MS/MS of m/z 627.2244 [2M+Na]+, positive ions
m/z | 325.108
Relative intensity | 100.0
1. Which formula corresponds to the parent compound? C15H15FN4O2
2. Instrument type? Bruker timsTOF Pro 2
3. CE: 40 eV
4. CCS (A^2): 230.3
